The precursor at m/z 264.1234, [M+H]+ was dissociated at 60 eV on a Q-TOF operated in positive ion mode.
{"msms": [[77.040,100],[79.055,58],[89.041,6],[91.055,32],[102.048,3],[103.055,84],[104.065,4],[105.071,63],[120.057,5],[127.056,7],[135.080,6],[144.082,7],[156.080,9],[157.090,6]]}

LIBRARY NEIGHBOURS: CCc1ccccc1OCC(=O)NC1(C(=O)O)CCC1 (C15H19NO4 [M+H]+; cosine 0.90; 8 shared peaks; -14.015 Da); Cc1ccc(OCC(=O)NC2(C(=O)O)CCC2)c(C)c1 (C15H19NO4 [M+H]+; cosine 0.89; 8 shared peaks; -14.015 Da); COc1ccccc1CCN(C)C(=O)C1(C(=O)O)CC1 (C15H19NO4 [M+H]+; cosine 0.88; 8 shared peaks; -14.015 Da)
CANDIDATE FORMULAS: C14H17NO4 (+1.4 ppm), C7H14FN7O3 (+7.3 ppm), C12H14FN5O (-8.0 ppm), C5H16F3N7S (+8.1 ppm); 14 CHNOPSFCl formulas within 10 ppm
FORMULA: C14H17NO4
DIAGNOSTIC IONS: 91.055 = benzyl/tropylium, 77.040 = phenyl
SMILES: CCc1ccccc1OCC(=O)NC1(C(=O)O)CC1
